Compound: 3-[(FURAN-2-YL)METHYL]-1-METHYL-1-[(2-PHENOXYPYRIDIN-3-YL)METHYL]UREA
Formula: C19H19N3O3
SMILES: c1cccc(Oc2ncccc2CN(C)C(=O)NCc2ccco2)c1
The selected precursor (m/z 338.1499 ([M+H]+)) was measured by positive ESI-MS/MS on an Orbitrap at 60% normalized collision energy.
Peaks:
msms = {
    44.0493: (4.6, "C2H6N+"),
    53.0383: (8.1, "C4H5+"),
    81.0331: (48.1, "C5H5O+"),
    91.0538: 2.7,
    96.0440: (5.3, "C5H6NO+"),
    128.0616: 3.8,
    129.0695: 43.9,
    141.0696: 2.1,
    154.0647: (3.0, "C11H8N+"),
    155.0725: (2.9, "C11H9N+"),
    156.0804: (42.4, "C11H10N+"),
    166.0650: (7.8, "C12H8N+"),
    167.0727: (3.7, "C12H9N+"),
    183.0676: (9.2, "C12H9NO+"),
    184.0754: (100.0, "C12H10NO+")
}
